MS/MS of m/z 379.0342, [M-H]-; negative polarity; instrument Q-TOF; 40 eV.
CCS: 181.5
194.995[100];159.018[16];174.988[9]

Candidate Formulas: C14H13Cl2F3N4O (-1.0 ppm), C20H7F3N2O3 (+1.6 ppm), C13H18ClF4O2PS (+6.6 ppm), C15H6ClFN10 (-9.1 ppm), C10H16ClF6O4P (+9.4 ppm); 206 CHNOPSFCl formulas within 10 ppm
Formula: C14H13Cl2F3N4O
Name: 4-chloro-N-(2-{[3-chloro-5-(trifluoromethyl)pyridin-2-yl]amino}ethyl)-1-methyl-1H-pyrrole-2-carboxamide
Smiles: Cn1cc(Cl)cc1C(=O)NCCNc1ncc(C(F)(F)F)cc1Cl
